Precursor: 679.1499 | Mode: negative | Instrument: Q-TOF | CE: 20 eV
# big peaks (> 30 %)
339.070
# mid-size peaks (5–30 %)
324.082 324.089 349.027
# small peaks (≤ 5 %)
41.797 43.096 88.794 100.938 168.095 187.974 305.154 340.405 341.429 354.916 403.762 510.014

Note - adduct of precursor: [2M-H]-
Mass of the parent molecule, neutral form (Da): 340.0783
Chemical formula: C14H11F3N4O3
What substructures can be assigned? amide, benzene ring, pyrazole, trifluoromethyl
SMILES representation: CCn1cc(C(=O)Nc2ccc3oc(=O)[nH]c3c2)c(C(F)(F)F)n1
